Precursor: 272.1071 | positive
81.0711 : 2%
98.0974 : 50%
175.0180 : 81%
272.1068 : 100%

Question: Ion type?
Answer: [M+H]+
Question: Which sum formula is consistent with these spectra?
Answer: C11H17N3O3S
Question: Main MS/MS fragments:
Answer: 175.0180 C5H7N2O3S+; 98.0974 C6H12N+
Question: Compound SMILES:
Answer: Cc1ncoc1CNS(=O)(=O)N1CC2CCC1C2
Question: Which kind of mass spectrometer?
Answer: Bruker timsTOF Pro 2
Question: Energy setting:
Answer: 20 eV
Question: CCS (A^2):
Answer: 161.7
